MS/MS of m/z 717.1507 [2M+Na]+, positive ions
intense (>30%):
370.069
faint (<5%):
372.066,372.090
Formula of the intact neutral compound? C15H16F3NO3S. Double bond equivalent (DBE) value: 7. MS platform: Bruker timsTOF Pro 2. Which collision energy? stepped 20/40/60 eV. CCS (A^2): 244.8.
